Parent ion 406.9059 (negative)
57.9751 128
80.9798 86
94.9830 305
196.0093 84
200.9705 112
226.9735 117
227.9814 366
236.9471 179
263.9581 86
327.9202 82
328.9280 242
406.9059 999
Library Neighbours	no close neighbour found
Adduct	[M-H]-
Formula	C12H9ClN2O4S4
Precursor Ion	C12H8ClN2O4S4-
Rdbe	9
Name	5-CHLORO-N-(2-METHANESULFONYL-1,3-BENZOTHIAZOL-6-YL)THIOPHENE-2-SULFONAMIDE
Smiles	c12cc(NS(=O)(=O)c3ccc(Cl)s3)ccc1nc(S(C)(=O)=O)s2
Instrument	Orbitrap ID-X
Collision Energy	stepped or merged NCE 20/45/60
